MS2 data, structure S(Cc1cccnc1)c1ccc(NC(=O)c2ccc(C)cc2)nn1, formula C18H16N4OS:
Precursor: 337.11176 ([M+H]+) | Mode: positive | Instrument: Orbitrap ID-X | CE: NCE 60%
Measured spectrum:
* 119.04878: 100
* 91.05386: 21
* 119.05965: 18
* 109.06442: 12
* 124.02113: 3
* 65.03827: 3
* 92.04908: 2
* 93.05694: 2
